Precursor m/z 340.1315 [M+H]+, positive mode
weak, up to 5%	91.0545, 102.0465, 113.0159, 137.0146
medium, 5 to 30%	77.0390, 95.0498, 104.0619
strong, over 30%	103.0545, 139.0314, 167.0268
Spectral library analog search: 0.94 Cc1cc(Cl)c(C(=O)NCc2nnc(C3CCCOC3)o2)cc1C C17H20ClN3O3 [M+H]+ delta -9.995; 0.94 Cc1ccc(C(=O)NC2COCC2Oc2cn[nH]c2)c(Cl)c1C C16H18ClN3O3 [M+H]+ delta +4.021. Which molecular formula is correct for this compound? C17H22ClNO4. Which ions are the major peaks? 167.0268 C9H8ClO+; 139.0314 C8H8Cl+; 103.0545 C8H7+. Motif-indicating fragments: 77.0390 = phenyl. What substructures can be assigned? carboxylic acid, amide, benzene ring, aryl chloride. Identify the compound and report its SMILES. Cc1cc(Cl)c(C(=O)NCC(C(=O)O)C2CCOCC2)cc1C. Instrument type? Bruker timsTOF Pro 2. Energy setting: 60 eV. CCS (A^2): 180.3.
